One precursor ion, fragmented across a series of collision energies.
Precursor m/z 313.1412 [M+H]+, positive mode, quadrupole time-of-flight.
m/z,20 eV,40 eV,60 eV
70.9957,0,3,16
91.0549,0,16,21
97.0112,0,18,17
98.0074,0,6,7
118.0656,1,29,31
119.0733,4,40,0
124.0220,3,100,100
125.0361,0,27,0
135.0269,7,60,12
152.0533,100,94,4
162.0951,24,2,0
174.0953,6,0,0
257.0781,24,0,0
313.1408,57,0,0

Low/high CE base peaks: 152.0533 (C8H10NS+) / 124.0220 (C6H6NS+).
Question: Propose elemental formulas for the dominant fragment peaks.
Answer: 257.0781 C11H17N2OS2+; 162.0951 C7H16NOS+; 152.0533 C8H10NS+; 135.0269 C8H7S+; 124.0220 C6H6NS+; 97.0112 C5H5S+; 70.9957 C3H3S+
Question: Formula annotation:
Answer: C15H24N2OS2
Question: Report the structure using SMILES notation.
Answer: CC1(C)CCN(Cc2cnc(C3CCC3)s2)CCS1=O
